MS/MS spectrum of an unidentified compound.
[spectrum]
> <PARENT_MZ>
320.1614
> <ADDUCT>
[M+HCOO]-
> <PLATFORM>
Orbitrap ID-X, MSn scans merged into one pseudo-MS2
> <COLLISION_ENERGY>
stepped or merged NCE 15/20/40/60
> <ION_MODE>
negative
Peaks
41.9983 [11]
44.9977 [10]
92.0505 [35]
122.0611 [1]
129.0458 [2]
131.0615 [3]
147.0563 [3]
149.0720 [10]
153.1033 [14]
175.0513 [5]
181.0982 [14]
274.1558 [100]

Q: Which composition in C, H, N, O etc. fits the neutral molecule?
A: C15H21N3O2
Q: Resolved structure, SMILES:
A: Cc1ncccc1C(=O)NCC(=O)NC1CCCCC1
